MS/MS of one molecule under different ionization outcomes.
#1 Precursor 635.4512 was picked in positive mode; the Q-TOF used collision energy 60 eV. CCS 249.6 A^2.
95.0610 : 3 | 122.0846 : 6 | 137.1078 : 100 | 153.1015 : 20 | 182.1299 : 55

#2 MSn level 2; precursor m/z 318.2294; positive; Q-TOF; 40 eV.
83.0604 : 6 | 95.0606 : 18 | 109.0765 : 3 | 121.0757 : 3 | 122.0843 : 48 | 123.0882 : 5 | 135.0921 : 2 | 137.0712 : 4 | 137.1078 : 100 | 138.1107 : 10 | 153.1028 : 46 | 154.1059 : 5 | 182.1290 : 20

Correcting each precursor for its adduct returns 317.2220 from 635.4512 as [2M+H]+, 317.2221 from 318.2294 as [M+H]+.
Formula: C17H27N5O
Fragments: from the [M+H]+ precursor, 182.1290 C9H16N3O+; 153.1028 C8H13N2O+; 137.1078 C8H13N2+; 122.0843 C7H10N2+; 95.0606 C5H7N2+
Smiles: Cn1nccc1C1OCCC1CNCc1c[nH]nc1C(C)(C)C
